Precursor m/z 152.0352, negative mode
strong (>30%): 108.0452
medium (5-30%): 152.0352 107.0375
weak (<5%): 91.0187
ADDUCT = [M-H]-
NEUTRAL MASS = 153.0426
FORMULA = C7H7NO3
FRAGMENTS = 108.0452 C6H6NO-; 107.0375 C6H5NO-
NEUTRAL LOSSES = CO2 (carbon dioxide) to 108.0452
CLASS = Benzene and substituted derivatives / Benzoic acids and derivatives
SMILES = Nc1cc(C(=O)O)ccc1O
NAME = 3-Amino-4-hydroxybenzoic acid
REPORTED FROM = Streptomyces griseus
INSTRUMENT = Orbitrap ID-X, MSn scans merged into one pseudo-MS2
COLLISION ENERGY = stepped or merged NCE 20/30/40/60
